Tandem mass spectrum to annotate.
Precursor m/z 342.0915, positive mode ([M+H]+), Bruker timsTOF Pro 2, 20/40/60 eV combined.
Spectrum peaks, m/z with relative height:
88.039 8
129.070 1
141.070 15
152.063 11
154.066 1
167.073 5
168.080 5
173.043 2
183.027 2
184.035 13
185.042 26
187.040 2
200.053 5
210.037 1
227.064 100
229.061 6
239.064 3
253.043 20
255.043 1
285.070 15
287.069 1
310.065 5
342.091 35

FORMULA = C17H15N3O3S
SMILES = COC(=O)NCC(=O)Nc1nc(-c2ccc3ccccc3c2)cs1
